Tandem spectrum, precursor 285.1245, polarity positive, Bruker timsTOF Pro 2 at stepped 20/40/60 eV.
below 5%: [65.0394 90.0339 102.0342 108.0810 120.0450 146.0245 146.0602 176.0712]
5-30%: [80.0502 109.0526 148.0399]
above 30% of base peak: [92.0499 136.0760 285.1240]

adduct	[M+H]+
neutral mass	284.1161
precursor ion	C16H17N2O3+
fragments	148.0399 C8H6NO2+, 136.0760 C8H10NO+, 109.0526 C6H7NO+, 92.0499 C6H6N+, 80.0502 C5H6N+
formula	C16H16N2O3
rdbe	10
groups	methoxy, nitrile, benzene ring, pyridine
smiles	COc1cc(C#N)ccc1OCCn1cccc(C)c1=O
name	3-methoxy-4-[2-(3-methyl-2-oxo-1,2-dihydropyridin-1-yl)ethoxy]benzonitrile
